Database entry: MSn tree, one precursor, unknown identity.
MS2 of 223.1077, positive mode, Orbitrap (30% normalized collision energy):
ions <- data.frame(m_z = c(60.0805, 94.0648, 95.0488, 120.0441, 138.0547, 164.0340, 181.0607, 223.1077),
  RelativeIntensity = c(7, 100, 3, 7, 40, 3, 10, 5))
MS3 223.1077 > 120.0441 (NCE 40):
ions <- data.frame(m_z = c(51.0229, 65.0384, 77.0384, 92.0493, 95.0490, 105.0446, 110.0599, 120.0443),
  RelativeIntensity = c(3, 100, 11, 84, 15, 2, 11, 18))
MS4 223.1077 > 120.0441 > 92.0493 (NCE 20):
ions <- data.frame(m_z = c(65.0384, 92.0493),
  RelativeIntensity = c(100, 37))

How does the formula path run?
C11H15N2O3+ -(C4H9NO2)-> C7H6NO+ -(CO)-> C6H6N+
{"adduct": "[M+H]+", "formula": "C11H14N2O3", "smiles": "CC(C)NC(=O)Nc1ccc(C(=O)O)cc1"}
